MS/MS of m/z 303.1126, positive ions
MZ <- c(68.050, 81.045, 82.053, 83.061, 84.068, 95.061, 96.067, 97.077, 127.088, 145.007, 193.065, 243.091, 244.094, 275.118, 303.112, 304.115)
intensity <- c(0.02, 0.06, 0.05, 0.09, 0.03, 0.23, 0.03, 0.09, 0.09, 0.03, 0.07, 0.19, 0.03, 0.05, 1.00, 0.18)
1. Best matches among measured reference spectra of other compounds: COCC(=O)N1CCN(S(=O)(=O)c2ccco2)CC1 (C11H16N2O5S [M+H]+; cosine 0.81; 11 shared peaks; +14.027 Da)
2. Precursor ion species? [M+H]+
3. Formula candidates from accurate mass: C19H14N2O2 (-0.7 ppm), C11H18N4O4S (+1.5 ppm), C13H16F2N2O4 (-8.2 ppm); 53 CHNOPSFCl formulas within 10 ppm
4. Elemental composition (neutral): C11H18N4O4S
5. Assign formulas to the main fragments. 243.091 C9H15N4O2S+, 193.065 C6H13N2O3S+, 127.088 C6H11N2O+, 97.077 C5H9N2+, 95.061 C5H7N2+, 83.061 C4H7N2+, 82.053 C4H6N2+, 81.045 C4H5N2+
6. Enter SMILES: C1CN(S(=O)(=O)c2cn(C)cn2)CCN1C(=O)COC
7. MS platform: Bruker timsTOF Pro 2
8. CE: stepped 20/40/60 eV
9. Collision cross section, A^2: 158.3
